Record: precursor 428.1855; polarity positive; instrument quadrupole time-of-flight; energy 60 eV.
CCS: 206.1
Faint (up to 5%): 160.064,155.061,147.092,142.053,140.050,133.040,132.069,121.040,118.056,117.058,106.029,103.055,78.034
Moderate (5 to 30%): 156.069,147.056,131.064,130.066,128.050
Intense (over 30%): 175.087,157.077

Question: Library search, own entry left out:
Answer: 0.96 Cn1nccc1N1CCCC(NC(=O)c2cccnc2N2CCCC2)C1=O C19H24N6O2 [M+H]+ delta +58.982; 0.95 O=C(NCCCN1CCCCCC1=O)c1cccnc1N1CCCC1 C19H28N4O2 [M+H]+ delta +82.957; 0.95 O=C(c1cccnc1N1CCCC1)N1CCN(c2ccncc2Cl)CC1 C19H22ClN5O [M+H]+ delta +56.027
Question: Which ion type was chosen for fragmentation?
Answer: [M+H]+
Question: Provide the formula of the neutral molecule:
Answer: C22H26ClN5O2
Question: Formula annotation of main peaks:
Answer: 175.087 C10H11N2O+, 157.077 C10H9N2+, 156.069 C10H8N2+, 147.056 C8H7N2O+, 130.066 C9H8N+
Question: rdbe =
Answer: 12
Question: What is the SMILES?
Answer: N1(c2ncccc2C(=O)N2CCN(CC(=O)Nc3ccccc3Cl)CC2)CCCC1
